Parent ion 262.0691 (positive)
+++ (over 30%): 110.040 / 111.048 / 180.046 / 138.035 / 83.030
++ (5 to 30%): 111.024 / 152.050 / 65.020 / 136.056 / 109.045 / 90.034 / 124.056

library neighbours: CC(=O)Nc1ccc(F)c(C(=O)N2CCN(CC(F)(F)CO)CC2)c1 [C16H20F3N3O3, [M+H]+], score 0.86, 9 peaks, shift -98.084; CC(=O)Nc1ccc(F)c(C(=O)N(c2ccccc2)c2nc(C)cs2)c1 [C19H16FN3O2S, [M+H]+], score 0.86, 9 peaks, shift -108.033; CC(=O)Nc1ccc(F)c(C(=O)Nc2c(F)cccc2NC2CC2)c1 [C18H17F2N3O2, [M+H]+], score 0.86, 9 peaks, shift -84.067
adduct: [M+H]+
candidate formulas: C7H16ClNO7 (+1.1 ppm), C11H10F3NO3 (+2.1 ppm), C13H11NO5 (-7.3 ppm); 25 CHNOPSFCl formulas within 10 ppm
formula: C11H10F3NO3
groups: ester; amide; benzene ring; aryl fluoride
smiles: CC(=O)Nc1ccc(F)c(C(=O)OCC(F)F)c1
instrument: Bruker timsTOF Pro 2
collision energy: 40 eV
ccs: 158.9
